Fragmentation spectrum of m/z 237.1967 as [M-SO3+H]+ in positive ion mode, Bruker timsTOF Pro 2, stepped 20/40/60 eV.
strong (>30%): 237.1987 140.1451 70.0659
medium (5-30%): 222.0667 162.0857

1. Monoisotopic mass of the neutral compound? 316.1457
2. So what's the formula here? C14H24N2O4S
3. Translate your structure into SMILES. C1CC1(C(=O)N1CC(=O)N(C(C)C)C(C)(C)C1)S(C)(=O)=O
